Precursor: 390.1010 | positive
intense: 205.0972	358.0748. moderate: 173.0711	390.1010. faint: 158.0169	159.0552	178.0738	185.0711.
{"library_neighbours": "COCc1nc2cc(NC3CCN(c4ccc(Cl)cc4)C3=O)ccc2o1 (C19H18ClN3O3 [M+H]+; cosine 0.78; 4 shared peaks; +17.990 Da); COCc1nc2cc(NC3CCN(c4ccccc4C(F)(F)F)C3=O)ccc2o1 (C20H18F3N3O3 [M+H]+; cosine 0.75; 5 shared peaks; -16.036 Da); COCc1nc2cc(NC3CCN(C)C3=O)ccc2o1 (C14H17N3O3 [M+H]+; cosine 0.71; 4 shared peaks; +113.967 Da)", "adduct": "[M+H]+", "formula": "C19H17ClFN3O3", "neutral_losses": "CH4O (methanol) to 358.0748", "smiles": "COCc1nc2cc(NC3CCN(c4ccc(F)c(Cl)c4)C3=O)ccc2o1", "instrument": "Orbitrap ID-X", "collision_energy": "20% (normalized)"}
